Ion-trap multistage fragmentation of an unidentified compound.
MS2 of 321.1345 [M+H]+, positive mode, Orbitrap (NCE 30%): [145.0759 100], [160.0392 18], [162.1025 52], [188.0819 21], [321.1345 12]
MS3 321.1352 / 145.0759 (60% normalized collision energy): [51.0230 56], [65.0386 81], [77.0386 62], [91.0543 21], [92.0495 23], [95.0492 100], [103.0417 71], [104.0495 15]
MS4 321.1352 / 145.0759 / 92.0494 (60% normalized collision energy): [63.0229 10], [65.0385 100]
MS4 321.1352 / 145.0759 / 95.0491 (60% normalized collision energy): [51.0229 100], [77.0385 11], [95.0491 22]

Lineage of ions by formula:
C18H17N4O2+, minus C9H8N2O2 gives C9H9N2+, minus C3H3N gives C6H6N+
Molecular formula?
C18H16N4O2
Putative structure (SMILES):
Cn1c(CNC(=O)Cc2noc3ccccc23)nc2ccccc21
